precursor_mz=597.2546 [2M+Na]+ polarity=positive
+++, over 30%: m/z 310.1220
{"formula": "C17H18FNO2", "instrument": "Bruker timsTOF Pro 2", "collision_energy": "20 eV", "ccs": "235.2"}
